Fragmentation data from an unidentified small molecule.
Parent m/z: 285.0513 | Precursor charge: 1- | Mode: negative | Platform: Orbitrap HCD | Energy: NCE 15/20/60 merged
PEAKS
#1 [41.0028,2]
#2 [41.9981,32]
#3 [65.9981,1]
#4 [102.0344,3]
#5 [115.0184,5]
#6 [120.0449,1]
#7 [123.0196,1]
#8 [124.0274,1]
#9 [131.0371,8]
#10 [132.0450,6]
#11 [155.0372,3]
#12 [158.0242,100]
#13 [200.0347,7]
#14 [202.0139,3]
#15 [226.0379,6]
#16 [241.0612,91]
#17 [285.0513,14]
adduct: [M-H]-
neutral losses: CO2 (carbon dioxide) to 241.0612
formula: C14H10N2O5
groups: carboxylic acid, amide, benzene ring, furan
smiles: Cc1cc(C(=O)Nc2ccc3oc(C(=O)O)cc3c2)on1
